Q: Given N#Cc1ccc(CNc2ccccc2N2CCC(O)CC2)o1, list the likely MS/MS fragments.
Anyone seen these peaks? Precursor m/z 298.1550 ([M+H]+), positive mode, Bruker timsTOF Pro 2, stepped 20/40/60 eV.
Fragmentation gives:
high, 30-100% | 192.1268 [C11H16N2O+] 119.0609 [C7H7N2+]
mid, 5-30% | 298.1554 [C17H20N3O2+] 108.0685 [C6H8N2+] 147.0920 [C9H11N2+] 130.0656 [C9H8N+] 173.1077 [C11H13N2+] 191.1181 [C11H15N2O+] 107.0610 [C6H7N2+]
low, 0-5% | 121.0766 [C7H9N2+] 145.0767 [C9H9N2+] 135.0919 [C8H11N2+] 133.0764 [C8H9N2+] 118.0613 94.0656 [C6H8N+]
Ion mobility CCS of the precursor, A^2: 165.7
